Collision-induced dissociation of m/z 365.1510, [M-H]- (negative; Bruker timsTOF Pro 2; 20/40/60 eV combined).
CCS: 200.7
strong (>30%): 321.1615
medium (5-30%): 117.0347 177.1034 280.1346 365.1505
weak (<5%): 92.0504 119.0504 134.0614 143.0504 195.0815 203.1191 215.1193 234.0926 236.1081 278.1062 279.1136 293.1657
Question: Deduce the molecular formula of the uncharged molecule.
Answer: C21H22N2O4
Question: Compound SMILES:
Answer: CCCN(C(=O)c1ccc(C(=O)O)c(C)n1)C(C)c1cc2ccccc2o1
